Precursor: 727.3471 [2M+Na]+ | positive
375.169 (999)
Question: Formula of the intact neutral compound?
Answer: C21H24N2O3
Question: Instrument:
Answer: Bruker timsTOF Pro 2
Question: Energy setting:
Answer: 40 eV
Question: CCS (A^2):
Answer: 256.3
